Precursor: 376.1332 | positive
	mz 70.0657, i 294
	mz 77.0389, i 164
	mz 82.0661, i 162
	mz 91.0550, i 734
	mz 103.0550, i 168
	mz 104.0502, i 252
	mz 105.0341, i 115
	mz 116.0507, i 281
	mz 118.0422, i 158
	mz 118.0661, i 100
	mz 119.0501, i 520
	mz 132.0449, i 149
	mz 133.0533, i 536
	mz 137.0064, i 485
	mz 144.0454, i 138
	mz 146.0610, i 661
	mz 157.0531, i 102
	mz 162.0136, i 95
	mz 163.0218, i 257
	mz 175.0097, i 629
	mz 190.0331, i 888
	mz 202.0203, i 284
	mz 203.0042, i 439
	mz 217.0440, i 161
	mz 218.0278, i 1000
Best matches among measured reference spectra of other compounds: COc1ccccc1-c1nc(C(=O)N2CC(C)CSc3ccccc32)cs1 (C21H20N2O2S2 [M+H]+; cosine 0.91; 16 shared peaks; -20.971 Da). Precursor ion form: [M+H]+. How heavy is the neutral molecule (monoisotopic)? 375.1253. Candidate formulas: C18H21N3O4S (+1.7 ppm), C11H24ClFN5O4P (+5.5 ppm), C11H18FN9O3S (+5.8 ppm), C10H20ClF2N7O4 (+6.9 ppm), C14H23ClN5O3P (+8.6 ppm); 104 CHNOPSFCl formulas within 10 ppm. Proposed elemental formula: C18H21N3O4S. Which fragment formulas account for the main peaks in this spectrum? 218.0278 C11H8NO2S+; 203.0042 C10H5NO2S+; 190.0331 C10H8NOS+; 175.0097 C9H5NOS+; 91.0550 C7H7+. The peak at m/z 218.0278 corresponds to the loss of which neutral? C7H14N2O2. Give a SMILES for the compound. COC(=O)N1CCC(NC(=O)c2csc(-c3ccccc3OC)n2)CC1. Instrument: Bruker timsTOF Pro 2. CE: 60 eV. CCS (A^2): 188.5.
